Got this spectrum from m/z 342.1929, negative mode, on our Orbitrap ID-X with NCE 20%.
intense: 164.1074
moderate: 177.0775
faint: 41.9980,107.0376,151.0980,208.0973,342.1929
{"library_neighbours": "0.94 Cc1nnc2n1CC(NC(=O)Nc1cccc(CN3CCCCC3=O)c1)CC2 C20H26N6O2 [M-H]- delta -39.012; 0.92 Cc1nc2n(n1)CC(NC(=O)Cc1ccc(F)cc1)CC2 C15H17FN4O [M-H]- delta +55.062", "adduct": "[M-H]-", "formula": "C18H25N5O2", "fragments": "177.0775 C8H9N4O-; 164.1074 C10H14NO-", "groups": "urea, benzene ring", "smiles": "Cc1nc2n(n1)CC(NC(=O)Nc1cccc(OCC(C)C)c1)CC2"}
